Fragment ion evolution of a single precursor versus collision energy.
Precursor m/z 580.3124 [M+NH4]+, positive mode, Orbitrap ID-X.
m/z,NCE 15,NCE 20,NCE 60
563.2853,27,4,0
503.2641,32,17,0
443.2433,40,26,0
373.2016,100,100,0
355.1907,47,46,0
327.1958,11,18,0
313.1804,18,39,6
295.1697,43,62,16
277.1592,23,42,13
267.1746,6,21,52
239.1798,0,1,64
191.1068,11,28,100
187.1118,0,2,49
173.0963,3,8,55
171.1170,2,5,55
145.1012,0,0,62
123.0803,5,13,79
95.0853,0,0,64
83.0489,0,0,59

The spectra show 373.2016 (C22H29O5+) as the strongest signal at low energy, with 191.1068 (C12H15O2+) taking its place at high energy.
Question: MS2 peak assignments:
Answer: 563.2853 C30H43O10+; 503.2641 C28H39O8+; 443.2433 C26H35O6+; 373.2016 C22H29O5+; 355.1907 C22H27O4+; 191.1068 C12H15O2+; 187.1118 C13H15O+; 173.0963 C12H13O+
Question: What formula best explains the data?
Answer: C30H42O10
Question: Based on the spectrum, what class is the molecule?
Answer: Lipids and lipid-like molecules > Prenol lipids > Diterpenoids
Question: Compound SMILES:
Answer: CCCC(=O)OC1C(C)CC2(OC(C)=O)C(=O)C3(C)C4CC(C)(C)C(OC(C)=O)C4C(=O)C3(C)C(OC(C)=O)C12
